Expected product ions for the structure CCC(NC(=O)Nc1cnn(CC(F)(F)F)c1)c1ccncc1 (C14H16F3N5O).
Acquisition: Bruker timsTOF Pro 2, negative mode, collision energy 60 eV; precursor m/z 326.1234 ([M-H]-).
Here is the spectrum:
    76.0208: 65
    78.0351: 673 (C5H4N-)
    81.0343: 999
    94.0404: 201 (C4H4N3-)
    94.0435: 100
    97.0213: 752
